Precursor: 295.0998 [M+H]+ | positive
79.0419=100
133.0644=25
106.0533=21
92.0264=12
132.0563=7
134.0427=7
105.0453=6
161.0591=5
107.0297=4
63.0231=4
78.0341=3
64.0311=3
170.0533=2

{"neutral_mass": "294.0917", "formula": "C16H11FN4O", "fragments": "161.0591 C8H7N3O+; 134.0427 C8H5FN+; 107.0297 C7H4F+; 63.0231 C5H3+", "smiles": "N#Cc1cc(F)ccc1COc1cccc(-n2cncn2)c1", "instrument": "Bruker timsTOF Pro 2", "collision_energy": "60 eV", "ccs": "166.2"}
